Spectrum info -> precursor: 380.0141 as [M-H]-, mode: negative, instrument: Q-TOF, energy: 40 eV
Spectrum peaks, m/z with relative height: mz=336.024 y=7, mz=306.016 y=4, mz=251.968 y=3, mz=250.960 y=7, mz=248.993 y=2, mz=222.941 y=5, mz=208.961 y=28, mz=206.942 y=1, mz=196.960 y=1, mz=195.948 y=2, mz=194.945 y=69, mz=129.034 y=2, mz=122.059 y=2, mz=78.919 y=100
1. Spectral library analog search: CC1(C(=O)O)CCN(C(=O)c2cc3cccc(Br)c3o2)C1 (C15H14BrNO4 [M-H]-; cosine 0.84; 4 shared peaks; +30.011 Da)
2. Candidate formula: C16H16BrNO5
3. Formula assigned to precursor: C16H15BrNO5-
4. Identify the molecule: 2-[1-(5-bromo-1-benzofuran-2-yl)-N-(oxan-4-yl)formamido]acetic acid
5. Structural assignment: C1COCCC1N(CC(=O)O)C(=O)c1cc2cc(Br)ccc2o1
